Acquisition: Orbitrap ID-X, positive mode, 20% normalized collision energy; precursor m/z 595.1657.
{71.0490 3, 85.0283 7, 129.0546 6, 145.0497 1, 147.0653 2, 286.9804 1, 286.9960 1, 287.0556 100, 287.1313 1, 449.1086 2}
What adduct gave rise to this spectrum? [M+H]+
Formula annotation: C27H30O15
Biosynthetic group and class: Shikimates and Phenylpropanoids > Flavonoids > Flavonols
Predicted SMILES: CC1OC(OC2C(O)C(CO)OC(Oc3c(-c4ccc(O)cc4)oc4cc(O)cc(O)c4c3=O)C2O)C(O)C(O)C1O
What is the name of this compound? 3''-O-L-Rhamnopyranosylastragalin
Organisms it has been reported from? Peltophorum pterocarpum, Justicia laevilinguis, Justicia comata and others
